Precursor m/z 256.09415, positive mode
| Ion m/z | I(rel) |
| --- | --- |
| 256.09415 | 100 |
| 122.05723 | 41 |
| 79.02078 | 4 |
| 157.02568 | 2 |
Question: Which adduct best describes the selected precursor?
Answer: [M+Na]+
Question: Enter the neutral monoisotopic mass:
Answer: 233.1052
Question: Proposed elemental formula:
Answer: C13H15NO3
Question: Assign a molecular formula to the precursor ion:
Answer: C13H15NNaO3+
Question: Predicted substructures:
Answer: carboxylic acid; lactam; benzene ring
Question: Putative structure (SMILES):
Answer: O=C(O)C(c1ccccc1)N1CCCCC1=O
Question: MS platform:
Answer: Orbitrap ID-X
Question: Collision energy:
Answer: 20% (normalized)
